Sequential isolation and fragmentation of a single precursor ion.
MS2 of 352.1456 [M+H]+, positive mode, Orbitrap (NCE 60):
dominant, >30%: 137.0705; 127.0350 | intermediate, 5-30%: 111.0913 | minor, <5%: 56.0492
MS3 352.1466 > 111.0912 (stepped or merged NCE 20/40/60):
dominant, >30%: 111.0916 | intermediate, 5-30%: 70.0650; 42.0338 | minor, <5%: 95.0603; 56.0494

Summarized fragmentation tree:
C17H20F2N3O3+ -(C11H9F2NO3)-> C6H11N2+
Q: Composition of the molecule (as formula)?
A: C17H19F2N3O3
Q: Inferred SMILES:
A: c1(C)c(C(=O)N(CCC(=O)O)Cc2ccc(F)c(F)c2)c(C)nn1C
